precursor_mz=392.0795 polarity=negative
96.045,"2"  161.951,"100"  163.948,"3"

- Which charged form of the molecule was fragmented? [M+HCOO]-
- Which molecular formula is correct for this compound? C14H19Cl2N3O3
- What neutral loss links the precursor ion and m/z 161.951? C10H18N2O4
- What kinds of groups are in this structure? alcohol; urea; pyridine; aryl chloride
- Best-matching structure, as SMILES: O=C(NCCOc1ncc(Cl)cc1Cl)NCCC1(O)CCC1
- MS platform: Bruker timsTOF Pro 2
- Which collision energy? 40 eV
- Collision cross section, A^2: 191.7
